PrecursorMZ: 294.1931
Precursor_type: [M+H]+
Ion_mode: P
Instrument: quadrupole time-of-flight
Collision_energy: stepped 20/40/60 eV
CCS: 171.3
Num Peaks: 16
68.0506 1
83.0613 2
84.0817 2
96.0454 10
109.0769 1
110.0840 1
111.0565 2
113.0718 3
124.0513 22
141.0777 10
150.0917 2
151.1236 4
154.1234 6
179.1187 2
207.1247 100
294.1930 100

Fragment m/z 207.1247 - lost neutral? C4H9NO
MolecularFormula: C14H23N5O2
RDBE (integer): 6
What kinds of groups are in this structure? amide, alcohol, tertiary amine, pyrrolidine
In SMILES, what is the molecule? Cc1c(C(=O)NC2CCCC2N2CCC(O)C2)nnn1C
